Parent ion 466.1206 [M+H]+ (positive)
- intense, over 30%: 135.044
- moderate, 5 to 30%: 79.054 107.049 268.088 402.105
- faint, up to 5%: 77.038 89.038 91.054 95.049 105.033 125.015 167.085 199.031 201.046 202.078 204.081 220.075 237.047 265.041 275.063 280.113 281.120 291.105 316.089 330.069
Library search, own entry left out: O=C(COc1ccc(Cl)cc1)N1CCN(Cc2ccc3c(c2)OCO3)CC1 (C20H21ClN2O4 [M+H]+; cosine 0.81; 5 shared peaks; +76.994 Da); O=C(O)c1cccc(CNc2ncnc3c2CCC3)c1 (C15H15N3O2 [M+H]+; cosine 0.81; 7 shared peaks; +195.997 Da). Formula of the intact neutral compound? C29H20ClNO3. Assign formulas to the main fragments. 402.105 C28H17ClN+, 135.044 C8H7O2+, 107.049 C7H7O+, 95.049 C6H7O+, 79.054 C6H7+. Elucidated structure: O=C(O)c1cccc(CN2C(=O)C(=C(c3ccccc3)c3ccc(Cl)cc3)c3ccccc32)c1. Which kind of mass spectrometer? Orbitrap ID-X. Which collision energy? NCE 60.
